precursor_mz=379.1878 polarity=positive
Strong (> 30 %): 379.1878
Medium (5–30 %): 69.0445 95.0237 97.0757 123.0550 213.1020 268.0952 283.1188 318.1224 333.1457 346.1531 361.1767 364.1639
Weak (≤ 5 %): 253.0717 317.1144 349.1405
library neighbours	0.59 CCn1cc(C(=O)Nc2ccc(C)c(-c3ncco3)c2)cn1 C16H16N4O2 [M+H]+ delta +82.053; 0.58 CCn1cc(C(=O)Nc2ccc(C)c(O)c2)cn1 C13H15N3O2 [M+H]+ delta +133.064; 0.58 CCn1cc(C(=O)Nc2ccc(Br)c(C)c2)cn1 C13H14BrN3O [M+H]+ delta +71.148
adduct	[M+H]+
candidate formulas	C11H24FN10O2P (0.0 ppm), C20H22N6O2 (+0.3 ppm), C17H31O7P (-0.6 ppm), C12H23F5N6O2 (+0.7 ppm), C15H30F4N2S2 (+4.9 ppm); 40 CHNOPSFCl formulas within 5 ppm
formula	C20H22N6O2
precursor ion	C20H23N6O2+
smiles	CCn1nccc1C(=O)Nc1cc(-c2cc3c(OC)cccc3n2CC)[nH]n1
instrument	Orbitrap ID-X
collision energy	stepped or merged NCE 20/45/60
